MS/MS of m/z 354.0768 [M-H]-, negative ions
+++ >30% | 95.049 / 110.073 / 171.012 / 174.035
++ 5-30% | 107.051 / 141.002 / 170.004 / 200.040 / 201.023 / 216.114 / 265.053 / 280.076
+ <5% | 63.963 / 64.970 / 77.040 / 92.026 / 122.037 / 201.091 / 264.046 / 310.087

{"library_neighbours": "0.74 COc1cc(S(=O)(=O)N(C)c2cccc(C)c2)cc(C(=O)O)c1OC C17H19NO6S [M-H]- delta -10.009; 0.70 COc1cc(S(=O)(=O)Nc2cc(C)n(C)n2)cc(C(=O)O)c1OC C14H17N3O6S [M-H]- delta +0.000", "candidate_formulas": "C14H23ClFNO2S2 (-0.6 ppm), C14H17N3O6S (+0.8 ppm), C12H15Cl2N9 (+3.7 ppm), C10H16F3N7S2 (-5.6 ppm), C20H18FNS2 (-6.7 ppm); 111 CHNOPSFCl formulas within 10 ppm", "formula": "C14H17N3O6S", "fragments": "280.076 C12H14N3O3S-; 201.023 C8H9O4S-; 171.012 C7H7O3S-; 110.073 C5H8N3-; 107.051 C7H7O-", "groups": "carboxylic acid, methoxy, sulfonamide, benzene ring, pyrazole", "smiles": "S(=O)(=O)(c1cc(OC)c(OC)c(C(=O)O)c1)N(C)c1ccn(C)n1", "instrument": "Bruker timsTOF Pro 2", "collision_energy": "20/40/60 eV combined", "ccs": "185.9"}
